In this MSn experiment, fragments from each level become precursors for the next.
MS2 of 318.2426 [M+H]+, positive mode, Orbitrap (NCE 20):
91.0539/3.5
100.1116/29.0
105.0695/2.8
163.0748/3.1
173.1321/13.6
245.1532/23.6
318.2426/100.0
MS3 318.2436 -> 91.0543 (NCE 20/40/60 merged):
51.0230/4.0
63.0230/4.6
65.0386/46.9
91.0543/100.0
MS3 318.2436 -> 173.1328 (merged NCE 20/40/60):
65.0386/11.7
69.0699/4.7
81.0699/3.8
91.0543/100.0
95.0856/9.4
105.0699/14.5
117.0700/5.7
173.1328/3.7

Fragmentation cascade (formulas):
C20H32NO2+ -(C13H25NO2)-> C7H7+
C20H32NO2+ -(C7H15NO2)-> C13H17+
1. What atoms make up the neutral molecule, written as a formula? C20H31NO2
2. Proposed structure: CCN(CC)CCOC(=O)C(c1ccccc1)C1CCCCC1
3. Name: drofenine
